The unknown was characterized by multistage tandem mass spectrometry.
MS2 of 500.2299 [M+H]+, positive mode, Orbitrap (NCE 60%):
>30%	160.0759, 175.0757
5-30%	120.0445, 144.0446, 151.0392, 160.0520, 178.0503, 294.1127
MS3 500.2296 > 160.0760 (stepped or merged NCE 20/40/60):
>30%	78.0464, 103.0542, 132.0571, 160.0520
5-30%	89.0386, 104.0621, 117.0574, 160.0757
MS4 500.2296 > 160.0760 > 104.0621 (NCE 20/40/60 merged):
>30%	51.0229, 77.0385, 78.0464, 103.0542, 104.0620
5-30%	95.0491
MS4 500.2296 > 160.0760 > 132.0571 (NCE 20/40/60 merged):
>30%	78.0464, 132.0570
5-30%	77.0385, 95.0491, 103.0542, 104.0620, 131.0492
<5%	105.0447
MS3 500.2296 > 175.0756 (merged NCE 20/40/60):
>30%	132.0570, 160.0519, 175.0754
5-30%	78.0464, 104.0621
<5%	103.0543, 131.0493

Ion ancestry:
C28H30N5O4+ -(C18H20N4O3)-> C10H10NO+ -(C2H2NO)-> C8H8+
C28H30N5O4+ -(C18H20N4O3)-> C10H10NO+ -(CH2N)-> C9H8O+
C28H30N5O4+ -(C17H19N5O2)-> C11H11O2+
Deduce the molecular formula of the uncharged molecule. C28H29N5O4. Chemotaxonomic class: Diazinanes / Piperazines. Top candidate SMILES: COc1cccc2c1OC1(C)CC2NC(=O)N1c1cccc(C(=O)N2CCN(c3ccccn3)CC2)c1.
